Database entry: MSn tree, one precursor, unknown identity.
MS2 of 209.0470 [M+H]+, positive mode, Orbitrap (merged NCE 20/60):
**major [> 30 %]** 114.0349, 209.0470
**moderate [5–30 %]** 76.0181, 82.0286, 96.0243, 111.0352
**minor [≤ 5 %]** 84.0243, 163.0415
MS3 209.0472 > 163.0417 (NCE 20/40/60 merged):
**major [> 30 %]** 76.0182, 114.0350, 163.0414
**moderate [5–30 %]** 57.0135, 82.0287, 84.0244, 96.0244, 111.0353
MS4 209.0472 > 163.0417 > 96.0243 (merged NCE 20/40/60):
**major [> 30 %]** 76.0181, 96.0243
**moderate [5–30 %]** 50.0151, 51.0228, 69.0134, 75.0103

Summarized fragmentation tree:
C8H6FN4O2+ -(CH2O2)-> C7H4FN4+ -(C2HN3)-> C5H3FN+
Formula	C8H5FN4O2
Smiles	O=C(O)c1ncn(-c2ncccc2F)n1
